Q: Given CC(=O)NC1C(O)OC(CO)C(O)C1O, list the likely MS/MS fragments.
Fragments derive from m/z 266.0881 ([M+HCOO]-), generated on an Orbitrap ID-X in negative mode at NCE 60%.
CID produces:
59.0135,100 C2H3O2-
100.0400,17 C4H6NO2-
44.9978,16 CHO2-
71.0134,7 C3H3O2-
41.9982,7 CNO-
58.0295,6 C2H4NO-
55.0185,3 C3H3O-
72.0087,3 C2H2NO2-
